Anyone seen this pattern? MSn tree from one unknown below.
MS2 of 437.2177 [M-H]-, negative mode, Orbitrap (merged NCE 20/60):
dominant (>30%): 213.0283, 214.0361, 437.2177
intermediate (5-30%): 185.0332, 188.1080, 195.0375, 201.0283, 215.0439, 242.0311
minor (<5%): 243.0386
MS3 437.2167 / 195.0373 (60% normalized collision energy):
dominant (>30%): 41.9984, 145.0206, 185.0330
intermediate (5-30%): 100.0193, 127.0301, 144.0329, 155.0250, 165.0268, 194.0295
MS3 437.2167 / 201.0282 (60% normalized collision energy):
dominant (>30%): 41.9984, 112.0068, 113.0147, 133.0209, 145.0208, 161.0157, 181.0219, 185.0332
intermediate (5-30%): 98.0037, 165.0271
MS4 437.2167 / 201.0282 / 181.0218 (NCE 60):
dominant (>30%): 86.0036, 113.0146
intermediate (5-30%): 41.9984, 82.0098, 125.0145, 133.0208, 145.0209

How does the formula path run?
C22H28F3N4O2-, minus C13H23FN2O gives C9H5F2N2O-
C22H28F3N4O2-, minus C14H24N2O gives C8H4F3N2O-, minus FH gives C8H3F2N2O-
Formula: C22H29F3N4O2
Smiles: CC(C(=O)N1CC(=O)Nc2cc(C(F)(F)F)ccc21)N1CCCC2(CCN(C)CC2)C1
